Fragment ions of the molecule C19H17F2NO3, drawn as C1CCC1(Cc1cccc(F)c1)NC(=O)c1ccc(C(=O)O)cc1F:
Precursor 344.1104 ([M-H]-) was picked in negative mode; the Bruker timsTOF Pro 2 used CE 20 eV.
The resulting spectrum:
(109.0460 4) (C7H6F-),(117.0220 14) (C7H3NO-),(118.0295 12) (C7H4NO-),(252.0838 3),(280.1152 58),(300.1208 100) (C18H16F2NO-),(344.1105 78) (C19H16F2NO3-)
Ion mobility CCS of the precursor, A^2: 189.2
